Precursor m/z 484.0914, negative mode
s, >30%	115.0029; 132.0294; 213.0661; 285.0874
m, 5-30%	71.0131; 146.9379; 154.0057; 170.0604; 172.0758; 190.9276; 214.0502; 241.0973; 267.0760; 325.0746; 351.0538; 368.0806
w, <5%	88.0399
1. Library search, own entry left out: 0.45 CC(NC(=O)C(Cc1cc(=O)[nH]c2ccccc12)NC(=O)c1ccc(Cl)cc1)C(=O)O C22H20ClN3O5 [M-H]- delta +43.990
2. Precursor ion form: [M-H]-
3. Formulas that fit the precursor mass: C23H20ClN3O7 (-0.6 ppm), C21H28Cl2F3NS2 (-1.1 ppm), C16H34Cl2NO5PS2 (-1.3 ppm), C15H23ClF2N7O3PS (+2.0 ppm), C17H29ClN3O5PS2 (+2.5 ppm); 203 CHNOPSFCl formulas within 5 ppm
4. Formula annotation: C23H20ClN3O7
5. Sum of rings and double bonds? 15
6. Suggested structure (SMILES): O=C(O)CC(NC(=O)C(Cc1cc(=O)[nH]c2ccccc12)NC(=O)c1ccc(Cl)cc1)C(=O)O
7. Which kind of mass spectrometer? Orbitrap ID-X
8. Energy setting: 30% (normalized)
